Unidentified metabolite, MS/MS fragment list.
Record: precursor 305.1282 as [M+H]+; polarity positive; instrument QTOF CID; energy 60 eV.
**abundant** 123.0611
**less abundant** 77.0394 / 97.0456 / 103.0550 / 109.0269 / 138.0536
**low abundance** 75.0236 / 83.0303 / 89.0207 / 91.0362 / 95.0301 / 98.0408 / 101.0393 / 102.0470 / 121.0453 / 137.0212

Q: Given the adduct [M+H]+, what is the neutral mass? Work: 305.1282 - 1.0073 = 304.1209 Da.
Mass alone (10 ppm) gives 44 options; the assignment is C14H16F4N2O, error +3.4 ppm, RDBE 6.
Observed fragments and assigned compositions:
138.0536 C5H7F3N+, loss of C9H10FNO
109.0269 C4H4F3+, loss of C10H13FN2O
89.0207 C4H3F2+, loss of C10H14F2N2O
Fragment-to-structure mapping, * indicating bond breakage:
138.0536 *C1CNCC1C(F)(F)F
Our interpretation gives (3S,4S)-N-[(4-fluoro-3-methylphenyl)methyl]-4-(trifluoromethyl)pyrrolidine-3-carboxamide (C14H16F4N2O): Fc1ccc(CNC(=O)C2CNCC2C(F)(F)F)cc1C
